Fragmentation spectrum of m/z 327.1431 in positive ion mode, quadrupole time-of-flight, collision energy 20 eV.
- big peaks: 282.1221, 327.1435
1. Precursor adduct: [M+H]+
2. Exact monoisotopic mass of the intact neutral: 326.1354
3. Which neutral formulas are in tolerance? C11H23ClN4O5 (+0.4 ppm), C15H17F3N4O (+1.2 ppm), C10H18N10OS (-8.4 ppm), C11H24Cl2N6O (-9.3 ppm), C14H19FN4O4 (-9.8 ppm); 50 CHNOPSFCl formulas within 10 ppm
4. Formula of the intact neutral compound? C15H17F3N4O
5. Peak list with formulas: 282.1221 C14H15F3N3+
6. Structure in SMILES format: CC(C(N)=O)N1CCN(c2ccc(C(F)(F)F)c(C#N)c2)CC1
